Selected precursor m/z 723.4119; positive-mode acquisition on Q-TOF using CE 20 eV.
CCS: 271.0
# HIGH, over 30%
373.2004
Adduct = [2M+Na]+
Formula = C21H26N4O
Precursor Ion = C42H52N8NaO2+
Fragments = 373.2004 C21H26N4NaO+
